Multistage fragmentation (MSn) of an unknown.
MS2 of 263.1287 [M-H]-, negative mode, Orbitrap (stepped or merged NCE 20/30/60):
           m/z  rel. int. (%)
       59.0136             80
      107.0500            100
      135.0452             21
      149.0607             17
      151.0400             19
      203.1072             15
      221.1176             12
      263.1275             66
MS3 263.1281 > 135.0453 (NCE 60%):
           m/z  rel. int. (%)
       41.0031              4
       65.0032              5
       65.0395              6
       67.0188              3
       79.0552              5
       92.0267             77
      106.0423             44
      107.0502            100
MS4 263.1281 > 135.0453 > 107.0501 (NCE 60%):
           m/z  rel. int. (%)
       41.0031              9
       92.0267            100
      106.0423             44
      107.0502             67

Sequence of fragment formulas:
C15H19O4- -(C7H12O2)-> C8H7O2- -(CO)-> C7H7O-
1. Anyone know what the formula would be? C15H20O4
2. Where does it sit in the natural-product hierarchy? Terpenoids; Meroterpenoids
3. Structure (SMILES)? Cc1ccc(C(C)(O)C(=O)C=CC(C)(C)O)c(O)c1
4. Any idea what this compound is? Ligustiphenol
5. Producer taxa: Ostericum grosseserratum
